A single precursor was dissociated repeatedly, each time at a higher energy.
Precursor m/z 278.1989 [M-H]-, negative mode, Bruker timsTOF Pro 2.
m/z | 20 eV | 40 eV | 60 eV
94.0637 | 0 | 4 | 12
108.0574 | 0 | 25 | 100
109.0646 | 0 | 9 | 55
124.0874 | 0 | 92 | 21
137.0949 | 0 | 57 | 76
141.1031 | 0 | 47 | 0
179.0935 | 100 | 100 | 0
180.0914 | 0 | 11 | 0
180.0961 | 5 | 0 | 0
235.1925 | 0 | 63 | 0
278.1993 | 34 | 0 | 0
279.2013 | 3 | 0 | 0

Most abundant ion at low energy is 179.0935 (C8H11N4O-); at high energy it is 108.0574 (C5H6N3-).
1. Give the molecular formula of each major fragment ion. 179.0935 C8H11N4O-; 141.1031 C7H13N2O-; 124.0874 C6H10N3-; 109.0646 C7H9O-; 108.0574 C5H6N3-
2. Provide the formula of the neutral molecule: C14H25N5O
3. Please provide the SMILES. CC1CCCN(C(=O)NCc2n[nH]c(C(C)(C)C)n2)C1
4. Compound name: N-[(5-tert-butyl-1H-1,2,4-triazol-3-yl)methyl]-3-methylpiperidine-1-carboxamide
